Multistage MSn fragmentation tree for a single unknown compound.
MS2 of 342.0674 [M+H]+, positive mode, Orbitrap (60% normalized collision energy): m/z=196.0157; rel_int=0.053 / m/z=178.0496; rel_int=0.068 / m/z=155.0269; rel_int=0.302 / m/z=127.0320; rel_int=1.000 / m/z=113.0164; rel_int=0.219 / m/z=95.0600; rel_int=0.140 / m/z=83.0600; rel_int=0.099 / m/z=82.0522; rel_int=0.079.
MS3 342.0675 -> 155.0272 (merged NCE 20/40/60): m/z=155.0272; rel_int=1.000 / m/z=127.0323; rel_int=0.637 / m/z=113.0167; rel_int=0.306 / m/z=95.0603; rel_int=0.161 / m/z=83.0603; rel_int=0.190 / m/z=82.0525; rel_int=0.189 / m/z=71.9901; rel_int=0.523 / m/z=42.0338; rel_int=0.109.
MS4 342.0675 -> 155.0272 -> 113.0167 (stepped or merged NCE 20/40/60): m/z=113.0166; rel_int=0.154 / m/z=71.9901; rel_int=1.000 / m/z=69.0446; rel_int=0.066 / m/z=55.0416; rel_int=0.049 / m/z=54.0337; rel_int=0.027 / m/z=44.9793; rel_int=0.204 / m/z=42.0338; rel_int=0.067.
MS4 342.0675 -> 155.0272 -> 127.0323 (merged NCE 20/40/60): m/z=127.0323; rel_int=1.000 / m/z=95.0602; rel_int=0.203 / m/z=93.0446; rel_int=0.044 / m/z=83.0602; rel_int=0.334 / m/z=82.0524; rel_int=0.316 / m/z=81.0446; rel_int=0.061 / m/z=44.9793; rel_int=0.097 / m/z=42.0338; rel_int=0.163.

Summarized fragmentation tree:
C14H17ClN3O3S+ -(C8H10ClNO2)-> C6H7N2OS+ -(C2H2O)-> C4H5N2S+
C14H17ClN3O3S+ -(C8H10ClNO2)-> C6H7N2OS+ -(CO)-> C5H7N2S+
1. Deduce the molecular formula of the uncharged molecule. C14H16ClN3O3S
2. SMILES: COc1cc(OC)c(Cl)cc1NC(=O)CSc1nccn1C
